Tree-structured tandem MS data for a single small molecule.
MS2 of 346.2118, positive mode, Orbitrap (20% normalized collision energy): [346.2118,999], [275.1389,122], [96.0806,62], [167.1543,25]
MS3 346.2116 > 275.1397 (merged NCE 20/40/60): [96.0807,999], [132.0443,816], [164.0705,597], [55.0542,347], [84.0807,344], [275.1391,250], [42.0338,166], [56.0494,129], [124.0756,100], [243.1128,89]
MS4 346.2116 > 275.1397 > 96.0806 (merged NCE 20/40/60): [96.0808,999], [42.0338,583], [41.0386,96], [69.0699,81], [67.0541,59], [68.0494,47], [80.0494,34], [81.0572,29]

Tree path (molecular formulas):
C19H28N3O3+ -(C4H9N)-> C15H19N2O3+ -(C9H9NO3)-> C6H10N+
Question: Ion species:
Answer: [M+H]+
Question: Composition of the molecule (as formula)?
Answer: C19H27N3O3
Question: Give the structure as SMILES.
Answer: COC(=O)c1ccccc1NC(=O)CN1CCC(N2CCCC2)CC1
